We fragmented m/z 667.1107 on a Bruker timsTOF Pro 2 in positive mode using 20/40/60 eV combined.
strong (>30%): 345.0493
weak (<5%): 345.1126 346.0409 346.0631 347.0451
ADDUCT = [2M+Na]+
FORMULA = C12H13F3N2O3S
RDBE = 6
